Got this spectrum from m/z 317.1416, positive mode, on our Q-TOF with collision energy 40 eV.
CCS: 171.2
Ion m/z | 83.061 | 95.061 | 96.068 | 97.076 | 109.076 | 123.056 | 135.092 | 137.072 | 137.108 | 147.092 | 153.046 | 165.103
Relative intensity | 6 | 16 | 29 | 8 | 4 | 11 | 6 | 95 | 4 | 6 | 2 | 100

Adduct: [M+H]+
Formula: C16H17FN4O2
Fragments: 123.056 C6H7N2O+; 96.068 C5H8N2+; 95.061 C5H7N2+
Rdbe: 10
Smiles: Cn1ccnc1C1OCCCC1Nc1nc2cc(F)ccc2o1
